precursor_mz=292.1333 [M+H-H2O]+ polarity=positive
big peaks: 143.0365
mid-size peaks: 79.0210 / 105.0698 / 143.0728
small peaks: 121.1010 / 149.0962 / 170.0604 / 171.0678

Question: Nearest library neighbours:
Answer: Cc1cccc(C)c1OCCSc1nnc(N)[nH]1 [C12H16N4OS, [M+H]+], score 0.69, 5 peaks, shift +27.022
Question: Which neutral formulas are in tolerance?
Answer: C19H19NO3 (+0.3 ppm), C17H21F2NS (+1.0 ppm), C14H20ClN5O (+3.1 ppm), C14H28ClNS2 (+4.6 ppm); 17 CHNOPSFCl formulas within 5 ppm
Question: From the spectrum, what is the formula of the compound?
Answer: C19H19NO3
Question: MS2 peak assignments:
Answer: 143.0728 C10H9N+; 143.0365 C9H5NO+; 105.0698 C8H9+
Question: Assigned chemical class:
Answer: Organoheterocyclic compounds > Indoles and derivatives > Indolecarboxylic acids and derivatives
Question: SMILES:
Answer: Cc1ccc(C)c(OCCn2cc(C(=O)O)c3ccccc32)c1
Question: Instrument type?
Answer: Orbitrap ID-X
Question: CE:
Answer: NCE 45
